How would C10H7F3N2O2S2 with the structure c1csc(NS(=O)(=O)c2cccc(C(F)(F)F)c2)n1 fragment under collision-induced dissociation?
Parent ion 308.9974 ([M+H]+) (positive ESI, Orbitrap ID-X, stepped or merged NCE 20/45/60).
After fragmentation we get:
strong (>30%): 100.0085 308.9974
medium (5-30%): 57.9869 72.9977
weak (<5%): 145.0256
